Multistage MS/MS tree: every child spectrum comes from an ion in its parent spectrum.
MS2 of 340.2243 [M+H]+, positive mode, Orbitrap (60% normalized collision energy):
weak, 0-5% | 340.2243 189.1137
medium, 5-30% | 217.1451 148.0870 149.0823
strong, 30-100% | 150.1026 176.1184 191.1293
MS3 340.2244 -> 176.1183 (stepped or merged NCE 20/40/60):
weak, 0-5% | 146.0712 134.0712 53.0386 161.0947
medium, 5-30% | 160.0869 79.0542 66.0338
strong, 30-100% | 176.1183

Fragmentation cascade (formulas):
C18H26N7+ -(C8H12N4)-> C10H14N3+
Formula: C18H25N7
Smiles: Cc1ncnc(N2CCN(c3ccnc(N4CCCC4)n3)CC2)c1C
